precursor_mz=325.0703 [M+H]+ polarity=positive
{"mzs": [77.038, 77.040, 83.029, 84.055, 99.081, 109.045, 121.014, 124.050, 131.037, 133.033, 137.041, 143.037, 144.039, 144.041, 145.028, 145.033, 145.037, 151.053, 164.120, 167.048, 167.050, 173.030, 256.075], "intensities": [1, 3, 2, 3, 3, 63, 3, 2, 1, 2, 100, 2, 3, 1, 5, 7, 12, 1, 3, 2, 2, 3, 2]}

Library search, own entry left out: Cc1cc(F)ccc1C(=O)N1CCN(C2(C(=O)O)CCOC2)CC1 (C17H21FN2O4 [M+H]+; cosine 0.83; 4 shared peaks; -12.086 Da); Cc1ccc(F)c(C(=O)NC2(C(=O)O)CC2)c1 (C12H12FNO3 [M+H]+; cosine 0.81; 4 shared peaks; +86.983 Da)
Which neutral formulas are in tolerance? C16H14F2O3S (-0.5 ppm), C12H5FN10O (-0.5 ppm), C13H15F3O4S (-4.0 ppm), C22H12OS (+6.6 ppm), C15H17Cl2F3 (-9.0 ppm); 94 CHNOPSFCl formulas within 10 ppm
Which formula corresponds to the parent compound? C16H14F2O3S
Major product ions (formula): 145.028 C9H5O2+, 109.045 C7H6F+
Output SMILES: O=S(Cc1ccccc1F)Cc1cc(F)cc2c1OCOC2
Assigned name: 6-fluoro-8-{[(2-fluorophenyl)methanesulfinyl]methyl}-2,4-dihydro-1,3-benzodioxine
Instrument: Bruker timsTOF Pro 2
Energy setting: 40 eV
CCS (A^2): 238.9
